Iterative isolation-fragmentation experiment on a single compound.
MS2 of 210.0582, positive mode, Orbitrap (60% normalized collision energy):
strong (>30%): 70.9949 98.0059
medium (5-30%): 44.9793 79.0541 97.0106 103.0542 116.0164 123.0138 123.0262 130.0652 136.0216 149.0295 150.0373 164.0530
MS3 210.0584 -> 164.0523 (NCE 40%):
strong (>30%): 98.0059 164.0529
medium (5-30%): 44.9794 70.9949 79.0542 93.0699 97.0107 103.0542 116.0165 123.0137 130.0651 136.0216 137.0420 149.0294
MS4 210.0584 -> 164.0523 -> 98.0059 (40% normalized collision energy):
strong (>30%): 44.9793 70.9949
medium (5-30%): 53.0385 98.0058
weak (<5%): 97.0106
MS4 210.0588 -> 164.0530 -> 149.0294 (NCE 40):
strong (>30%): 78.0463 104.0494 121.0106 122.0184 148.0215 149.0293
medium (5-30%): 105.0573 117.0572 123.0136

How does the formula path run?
C10H12NO2S+ -(CH2O2)-> C9H10NS+ -(C5H6)-> C4H4NS+
C10H12NO2S+ -(CH2O2)-> C9H10NS+ -(CH3)-> C8H7NS+
Q: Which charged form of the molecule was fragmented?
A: [M+H]+
Q: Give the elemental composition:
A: C10H11NO2S
Q: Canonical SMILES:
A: O=C(O)C1C2CCC1(c1cscn1)C2
